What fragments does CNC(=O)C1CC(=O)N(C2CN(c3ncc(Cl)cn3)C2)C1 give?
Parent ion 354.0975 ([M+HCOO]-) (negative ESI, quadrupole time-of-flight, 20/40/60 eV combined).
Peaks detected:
mass/charge = 84.0460; 112.0404; 308.0924
Int. = 9; 100; 10
label = C4H6NO-; C5H6NO2-; C13H15ClN5O2-
